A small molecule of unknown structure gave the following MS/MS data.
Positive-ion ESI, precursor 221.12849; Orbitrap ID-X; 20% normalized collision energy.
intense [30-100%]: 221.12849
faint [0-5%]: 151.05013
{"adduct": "[M+H]+", "formula": "C12H16N2O2", "smiles": "CC1CCN(c2ccc(C(=O)O)cn2)CC1"}
